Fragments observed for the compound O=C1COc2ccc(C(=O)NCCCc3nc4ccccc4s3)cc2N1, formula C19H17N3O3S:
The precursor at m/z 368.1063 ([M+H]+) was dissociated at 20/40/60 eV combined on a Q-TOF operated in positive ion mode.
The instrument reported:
176.0351 999
368.1069 408
148.0399 261
106.0290 105
92.0496 54
350.0970 42
120.0449 28
105.0336 27
78.0341 27
Collision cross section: 190.7
